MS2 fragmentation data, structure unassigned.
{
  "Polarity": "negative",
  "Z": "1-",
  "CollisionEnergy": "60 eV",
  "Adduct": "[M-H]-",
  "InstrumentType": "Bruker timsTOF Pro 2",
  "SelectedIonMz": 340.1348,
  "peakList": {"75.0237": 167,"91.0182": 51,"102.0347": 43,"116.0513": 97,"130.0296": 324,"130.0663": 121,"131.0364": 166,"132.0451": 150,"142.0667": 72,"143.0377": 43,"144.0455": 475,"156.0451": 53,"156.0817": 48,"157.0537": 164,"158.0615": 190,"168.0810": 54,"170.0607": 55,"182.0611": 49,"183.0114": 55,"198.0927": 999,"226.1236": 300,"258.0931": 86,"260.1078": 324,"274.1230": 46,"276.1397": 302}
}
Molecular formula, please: C20H20FNO3
Annotation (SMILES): CC1(c2ccccc2)CCCN(C(=O)c2ccc(C(=O)O)cc2F)C1
Library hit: 3-fluoro-4-(3-methyl-3-phenylpiperidine-1-carbonyl)benzoic acid
